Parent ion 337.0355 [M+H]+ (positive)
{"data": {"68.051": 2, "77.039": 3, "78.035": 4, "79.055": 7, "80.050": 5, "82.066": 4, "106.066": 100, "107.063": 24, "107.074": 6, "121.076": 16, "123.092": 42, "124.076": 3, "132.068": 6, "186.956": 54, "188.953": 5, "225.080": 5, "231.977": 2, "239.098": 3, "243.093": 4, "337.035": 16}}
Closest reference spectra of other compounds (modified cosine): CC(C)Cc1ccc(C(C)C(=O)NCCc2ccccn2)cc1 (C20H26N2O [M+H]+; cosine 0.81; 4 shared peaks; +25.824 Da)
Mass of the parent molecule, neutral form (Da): 336.0274
Best-fit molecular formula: C15H14BrFN2O
What's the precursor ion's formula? C15H15BrFN2O+
What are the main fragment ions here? 186.956 C7H5BrF+, 132.068 C8H8N2+, 123.092 C7H11N2+, 121.076 C7H9N2+, 106.066 C7H8N+
Which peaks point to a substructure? 77.039 = phenyl
Degree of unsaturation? 9
Structure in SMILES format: CC(NC(=O)Cc1ccc(F)cc1Br)c1cccnc1
Instrument: Bruker timsTOF Pro 2
Which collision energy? 40 eV
CCS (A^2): 168.7
